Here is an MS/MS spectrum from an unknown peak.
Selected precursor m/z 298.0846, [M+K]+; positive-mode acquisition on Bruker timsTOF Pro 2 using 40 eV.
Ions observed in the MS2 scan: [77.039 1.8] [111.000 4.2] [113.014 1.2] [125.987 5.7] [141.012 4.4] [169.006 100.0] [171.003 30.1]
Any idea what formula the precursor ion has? C15H17KNO3+. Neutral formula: C15H17NO3. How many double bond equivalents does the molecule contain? 8. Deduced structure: c1cc(CCC(=O)O)ccc1NC(=O)C1CC=CC1.
